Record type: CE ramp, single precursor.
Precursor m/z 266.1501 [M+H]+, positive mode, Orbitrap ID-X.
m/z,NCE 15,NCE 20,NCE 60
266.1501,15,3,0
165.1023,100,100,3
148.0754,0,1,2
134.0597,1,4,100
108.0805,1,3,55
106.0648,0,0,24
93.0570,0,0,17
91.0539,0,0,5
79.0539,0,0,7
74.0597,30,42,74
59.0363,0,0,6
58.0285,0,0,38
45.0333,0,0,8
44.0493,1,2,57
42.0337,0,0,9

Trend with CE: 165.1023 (C9H13N2O+) dominant early, 134.0597 (C8H8NO+) dominant late.
Q: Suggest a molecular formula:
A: C13H19N3O3
Q: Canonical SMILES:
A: CNC(=O)c1ccc(NC(=O)C(N)COC)c(C)c1
